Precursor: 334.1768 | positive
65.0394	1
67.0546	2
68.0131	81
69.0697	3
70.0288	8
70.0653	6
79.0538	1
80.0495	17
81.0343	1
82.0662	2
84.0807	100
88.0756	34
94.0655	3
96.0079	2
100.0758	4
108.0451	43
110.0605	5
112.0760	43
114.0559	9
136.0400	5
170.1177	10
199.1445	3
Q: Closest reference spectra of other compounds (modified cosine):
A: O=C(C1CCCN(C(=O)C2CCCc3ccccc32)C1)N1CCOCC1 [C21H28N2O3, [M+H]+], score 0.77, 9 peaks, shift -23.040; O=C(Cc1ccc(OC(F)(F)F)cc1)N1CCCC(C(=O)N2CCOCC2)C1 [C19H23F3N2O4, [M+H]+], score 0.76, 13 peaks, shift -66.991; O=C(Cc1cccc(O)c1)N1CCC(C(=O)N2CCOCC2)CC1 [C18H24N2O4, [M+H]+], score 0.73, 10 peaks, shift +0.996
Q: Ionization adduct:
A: [M+H]+
Q: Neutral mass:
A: 333.1689
Q: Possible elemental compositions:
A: C12H26F3N3O2S (-0.8 ppm), C17H23N3O4 (+2.0 ppm), C18H19N7 (-2.0 ppm); 31 CHNOPSFCl formulas within 10 ppm
Q: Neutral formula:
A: C17H23N3O4
Q: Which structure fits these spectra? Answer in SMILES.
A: N1(C(=O)C2CCCN(C(=O)c3conc3C3CC3)C2)CCOCC1
Q: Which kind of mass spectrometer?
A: Bruker timsTOF Pro 2
Q: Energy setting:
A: 60 eV
Q: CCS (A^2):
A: 179.4
